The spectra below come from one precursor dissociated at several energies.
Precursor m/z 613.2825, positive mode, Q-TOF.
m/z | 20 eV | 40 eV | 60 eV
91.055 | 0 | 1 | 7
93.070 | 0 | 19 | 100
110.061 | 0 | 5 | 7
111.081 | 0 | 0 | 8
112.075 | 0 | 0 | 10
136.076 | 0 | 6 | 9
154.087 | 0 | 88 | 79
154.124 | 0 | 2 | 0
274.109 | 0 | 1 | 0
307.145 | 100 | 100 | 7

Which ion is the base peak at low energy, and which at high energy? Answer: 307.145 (C16H20FN2O3+) and 93.070 (C7H9+), respectively.
Fragmented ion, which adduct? [2M+H]+. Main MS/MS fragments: 307.145 C16H20FN2O3+, 93.070 C7H9+. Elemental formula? C16H19FN2O3. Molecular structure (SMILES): Cc1cccc(NC(=O)C(=O)N2C3CCC2CC(O)C3)c1F. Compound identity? N-(2-fluoro-3-methylphenyl)-2-{3-hydroxy-8-azabicyclo[3.2.1]octan-8-yl}-2-oxoacetamide.
